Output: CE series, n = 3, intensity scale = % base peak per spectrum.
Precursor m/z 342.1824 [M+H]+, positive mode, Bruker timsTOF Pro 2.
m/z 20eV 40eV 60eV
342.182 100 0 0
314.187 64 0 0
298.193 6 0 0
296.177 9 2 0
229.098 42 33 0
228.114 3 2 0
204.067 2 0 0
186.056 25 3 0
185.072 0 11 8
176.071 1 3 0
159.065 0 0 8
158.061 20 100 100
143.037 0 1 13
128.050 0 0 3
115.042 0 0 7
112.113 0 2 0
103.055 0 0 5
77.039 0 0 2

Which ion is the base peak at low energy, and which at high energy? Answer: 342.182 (C19H24N3O3+) and 158.061 (C10H8NO+), respectively.
Question: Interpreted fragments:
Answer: 314.187 C18H24N3O2+; 229.098 C13H13N2O2+; 186.056 C11H8NO2+; 185.072 C11H9N2O+; 158.061 C10H8NO+; 143.037 C9H5NO+
Question: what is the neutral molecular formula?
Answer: C19H23N3O3
Question: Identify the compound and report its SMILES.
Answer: COc1ccc2nc(C(=O)N3CCNC(=O)C3CC(C)C)ccc2c1
Question: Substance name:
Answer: 4-(6-methoxyquinoline-2-carbonyl)-3-(2-methylpropyl)piperazin-2-one
